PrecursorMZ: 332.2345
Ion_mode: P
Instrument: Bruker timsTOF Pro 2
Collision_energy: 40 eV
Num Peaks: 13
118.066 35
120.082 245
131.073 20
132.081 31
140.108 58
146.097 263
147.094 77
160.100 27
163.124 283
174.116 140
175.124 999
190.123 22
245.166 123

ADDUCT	[M+H]+
FORMULA	C19H29N3O2
SMILES	CCCC(=O)NCc1ccccc1N1CCN(C(=O)CCC)CC1
